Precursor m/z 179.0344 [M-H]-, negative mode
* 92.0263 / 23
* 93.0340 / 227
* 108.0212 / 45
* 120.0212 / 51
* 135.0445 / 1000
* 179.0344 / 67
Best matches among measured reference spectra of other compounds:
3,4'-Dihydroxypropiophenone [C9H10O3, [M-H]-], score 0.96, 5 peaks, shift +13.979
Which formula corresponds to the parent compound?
C9H8O4
What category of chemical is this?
Organooxygen compounds / Carbonyl compounds
Annotation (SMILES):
CC(=O)c1ccc(O)c(C(=O)O)c1
Name:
5-Acetylsalicylic acid
MS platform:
Orbitrap ID-X
Energy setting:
NCE 30
